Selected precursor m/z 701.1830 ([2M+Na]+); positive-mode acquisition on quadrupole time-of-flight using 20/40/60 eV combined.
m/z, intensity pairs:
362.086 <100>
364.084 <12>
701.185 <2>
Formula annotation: C16H21NO3S2
